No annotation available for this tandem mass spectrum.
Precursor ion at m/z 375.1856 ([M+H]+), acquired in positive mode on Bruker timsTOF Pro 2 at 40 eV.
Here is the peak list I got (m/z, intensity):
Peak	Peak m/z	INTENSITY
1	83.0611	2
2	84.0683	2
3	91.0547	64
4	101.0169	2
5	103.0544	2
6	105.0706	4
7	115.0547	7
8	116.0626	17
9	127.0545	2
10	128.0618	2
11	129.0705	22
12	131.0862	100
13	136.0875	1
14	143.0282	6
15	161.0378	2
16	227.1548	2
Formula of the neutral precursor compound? C19H26N4O2S. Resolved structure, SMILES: Cc1nc(S(=O)(=O)N2CCN(Cc3ccccc3C3CC3)CC2)cn1C.
